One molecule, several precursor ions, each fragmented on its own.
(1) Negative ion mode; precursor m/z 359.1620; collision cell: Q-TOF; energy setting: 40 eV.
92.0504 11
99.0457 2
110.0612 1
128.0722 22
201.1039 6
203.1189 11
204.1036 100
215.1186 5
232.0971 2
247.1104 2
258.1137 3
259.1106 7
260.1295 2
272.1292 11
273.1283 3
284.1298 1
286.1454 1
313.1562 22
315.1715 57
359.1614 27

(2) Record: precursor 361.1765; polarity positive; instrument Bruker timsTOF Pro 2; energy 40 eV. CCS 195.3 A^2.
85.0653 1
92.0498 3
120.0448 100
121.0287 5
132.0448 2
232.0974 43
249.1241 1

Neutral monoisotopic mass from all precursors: 360.1693 from 359.1620 as [M-H]-; 360.1692 from 361.1765 as [M+H]+.
What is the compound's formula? C19H24N2O5
Give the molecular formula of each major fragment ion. from the [M+H]+ precursor, 232.0974 C13H14NO3+, 121.0287 C7H5O2+, 120.0448 C7H6NO+
Top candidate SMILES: C1CCOCC1C(=O)Nc1ccc(C(=O)N2CCC(C(=O)O)CC2)cc1
